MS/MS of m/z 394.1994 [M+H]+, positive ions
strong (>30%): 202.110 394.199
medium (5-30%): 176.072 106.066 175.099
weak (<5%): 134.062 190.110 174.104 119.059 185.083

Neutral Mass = 393.1913
Candidate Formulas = C19H27F4NO3 (-1.5 ppm), C20H23N7O2 (+2.0 ppm), C14H28ClN7O4 (+7.6 ppm); 76 CHNOPSFCl formulas within 10 ppm
Formula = C20H23N7O2
Rdbe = 13
Smiles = CCc1nnc(C2CN(C(=O)c3cccc(CNC(C)=O)c3)Cc3c[nH]nc32)[nH]1
Instrument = Bruker timsTOF Pro 2
Collision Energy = 20/40/60 eV combined
Ccs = 192.4
